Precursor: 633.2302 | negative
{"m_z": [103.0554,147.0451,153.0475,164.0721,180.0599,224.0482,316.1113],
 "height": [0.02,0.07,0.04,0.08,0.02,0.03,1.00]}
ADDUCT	[2M-H]-
FORMULA	C18H20ClNO2
FRAGMENTS	316.1113 C18H19ClNO2-, 164.0721 C9H10NO2-, 153.0475 C9H10Cl-, 147.0451 C9H7O2-
GROUPS	carboxylic acid, secondary amine, benzene ring, aryl chloride
SMILES	Cc1cc(Cl)cc(C)c1CNC(Cc1ccccc1)C(=O)O
INSTRUMENT	Bruker timsTOF Pro 2
COLLISION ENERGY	20/40/60 eV combined
CCS	251.9
